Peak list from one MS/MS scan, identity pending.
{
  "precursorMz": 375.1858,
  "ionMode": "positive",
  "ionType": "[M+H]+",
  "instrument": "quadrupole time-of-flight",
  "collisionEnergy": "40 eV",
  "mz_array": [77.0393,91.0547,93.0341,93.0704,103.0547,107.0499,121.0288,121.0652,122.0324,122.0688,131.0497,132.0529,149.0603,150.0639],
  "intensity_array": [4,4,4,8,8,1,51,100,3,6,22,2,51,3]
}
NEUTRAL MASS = 374.1776
PRECURSOR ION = C19H27N4O2S+
FRAGMENTS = 149.0603 C9H9O2+; 121.0652 C8H9O+; 121.0288 C7H5O2+
DIAGNOSTIC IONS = 77.0393 = phenyl
FORMULA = C19H26N4O2S
RDBE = 9
GROUPS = amide, aniline nitrogen, benzene ring, piperazine
SMILES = CCOc1ccccc1C(=O)N1CCN(c2nnc(C(C)(C)C)s2)CC1
